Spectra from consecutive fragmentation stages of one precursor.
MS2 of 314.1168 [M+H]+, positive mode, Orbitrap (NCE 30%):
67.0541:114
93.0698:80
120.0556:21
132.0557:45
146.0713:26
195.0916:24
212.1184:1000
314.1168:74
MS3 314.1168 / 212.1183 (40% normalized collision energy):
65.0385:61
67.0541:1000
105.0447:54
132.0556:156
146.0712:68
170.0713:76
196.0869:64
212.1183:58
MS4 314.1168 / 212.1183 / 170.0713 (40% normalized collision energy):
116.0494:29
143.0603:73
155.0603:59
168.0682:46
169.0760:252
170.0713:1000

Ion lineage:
C16H17ClN5+, minus C3H3ClN2 gives C13H14N3+, minus C3H6 gives C10H8N3+
formula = C16H16ClN5
smiles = N#Cc1ncccc1N1C2CCC1CC(n1cc(Cl)cn1)C2
